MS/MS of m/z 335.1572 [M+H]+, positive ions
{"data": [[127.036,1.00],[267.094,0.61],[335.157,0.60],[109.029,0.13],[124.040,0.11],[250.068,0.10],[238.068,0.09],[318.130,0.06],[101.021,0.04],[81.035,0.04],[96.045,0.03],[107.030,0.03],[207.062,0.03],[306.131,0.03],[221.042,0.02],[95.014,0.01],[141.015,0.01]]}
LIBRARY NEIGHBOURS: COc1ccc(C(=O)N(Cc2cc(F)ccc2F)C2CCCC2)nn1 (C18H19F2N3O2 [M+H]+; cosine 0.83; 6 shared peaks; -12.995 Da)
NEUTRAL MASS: 334.1493
FORMULA: C18H20F2N2O2
SMILES: NCc1cc(C(=O)N(Cc2cc(F)ccc2F)C2CCCC2)co1
INSTRUMENT: Bruker timsTOF Pro 2
COLLISION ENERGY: stepped 20/40/60 eV
CCS: 177.6
